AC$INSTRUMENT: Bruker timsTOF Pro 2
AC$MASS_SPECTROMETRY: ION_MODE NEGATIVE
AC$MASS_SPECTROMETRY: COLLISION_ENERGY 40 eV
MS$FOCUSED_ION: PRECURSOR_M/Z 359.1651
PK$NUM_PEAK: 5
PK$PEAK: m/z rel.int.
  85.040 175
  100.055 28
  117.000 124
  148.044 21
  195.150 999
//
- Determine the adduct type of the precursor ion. [M+HCOO]-
- Mass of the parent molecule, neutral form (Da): 314.1664
- Which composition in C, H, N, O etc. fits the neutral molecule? C15H26N2O3S
- Ion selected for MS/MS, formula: C16H27N2O5S-
- Write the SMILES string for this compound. O=S1(=O)CCC(N(C)C(=O)NCC(C)(C)C2=CCCC2)C1
